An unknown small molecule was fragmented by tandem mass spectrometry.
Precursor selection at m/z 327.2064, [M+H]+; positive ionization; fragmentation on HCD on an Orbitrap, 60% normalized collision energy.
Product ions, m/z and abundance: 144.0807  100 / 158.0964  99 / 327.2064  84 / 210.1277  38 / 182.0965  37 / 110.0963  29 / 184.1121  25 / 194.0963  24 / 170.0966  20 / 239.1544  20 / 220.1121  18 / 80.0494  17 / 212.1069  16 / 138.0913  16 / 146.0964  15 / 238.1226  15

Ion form [M+H]+; neutral M computed as 327.2064 - 1.0073 = 326.1991.
Candidate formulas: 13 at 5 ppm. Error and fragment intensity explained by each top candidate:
C10H24F2N8O2 +0.3 ppm, 66%
C20H26N2O2 -0.9 ppm, 96%
C11H28FN6O2P -1.3 ppm, 49%
C13H26N8S -3.0 ppm, 53%
C13H23FN8O +3.8 ppm, 83%
Top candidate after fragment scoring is C20H26N2O2 at -0.9 ppm with RDBE 9.
Main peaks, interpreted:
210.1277 C15H16N+, loss of C5H11NO2
194.0963 C14H12N+, loss of C6H15NO2
184.1121 C13H14N+, loss of C7H13NO2
182.0965 C13H12N+, loss of C7H15NO2
170.0966 C12H12N+, loss of C8H15NO2
158.0964 C11H12N+, loss of C9H15NO2
144.0807 C10H10N+, loss of C10H17NO2
The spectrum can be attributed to ajmaline, C20H26N2O2, CCC1C2CC3C4N(C)c5ccccc5C45CC(C2C5O)N3C1O.
What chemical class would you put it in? Alkaloids and derivatives / Ajmaline-sarpagine alkaloids
